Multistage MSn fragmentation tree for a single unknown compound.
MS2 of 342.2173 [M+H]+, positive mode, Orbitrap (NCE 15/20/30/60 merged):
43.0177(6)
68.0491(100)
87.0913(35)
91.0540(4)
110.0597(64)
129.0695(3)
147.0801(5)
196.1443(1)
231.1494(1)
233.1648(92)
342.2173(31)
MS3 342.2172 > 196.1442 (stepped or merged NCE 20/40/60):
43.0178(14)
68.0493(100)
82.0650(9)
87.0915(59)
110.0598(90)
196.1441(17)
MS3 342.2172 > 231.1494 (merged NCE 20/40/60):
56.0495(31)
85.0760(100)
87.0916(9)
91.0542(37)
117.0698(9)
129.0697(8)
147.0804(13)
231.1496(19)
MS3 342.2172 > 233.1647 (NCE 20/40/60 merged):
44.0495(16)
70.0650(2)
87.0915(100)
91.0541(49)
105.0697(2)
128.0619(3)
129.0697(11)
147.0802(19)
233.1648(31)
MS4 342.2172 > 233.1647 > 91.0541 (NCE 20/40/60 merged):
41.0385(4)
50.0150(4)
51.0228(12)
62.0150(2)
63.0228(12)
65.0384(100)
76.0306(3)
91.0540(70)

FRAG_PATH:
C20H28N3O2+ -(C10H10O)-> C10H18N3O+
C20H28N3O2+ -(C6H9NO)-> C14H19N2O+
C20H28N3O2+ -(C6H7NO)-> C14H21N2O+ -(C7H14N2O)-> C7H7+
What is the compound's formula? C20H27N3O2
Canonical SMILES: Cc1noc(C)c1CN1CCN(C(=O)CCCc2ccccc2)CC1
